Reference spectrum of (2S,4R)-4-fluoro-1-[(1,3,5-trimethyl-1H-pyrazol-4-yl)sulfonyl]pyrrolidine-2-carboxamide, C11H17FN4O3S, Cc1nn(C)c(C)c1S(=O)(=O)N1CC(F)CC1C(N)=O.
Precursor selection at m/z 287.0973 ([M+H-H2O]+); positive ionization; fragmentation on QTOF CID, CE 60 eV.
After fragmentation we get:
68.0498/28  69.0583/3  80.0500/5  82.0653/4  109.0764/100  118.0529/27  124.0220/3  151.0325/6
CCS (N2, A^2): 177.7
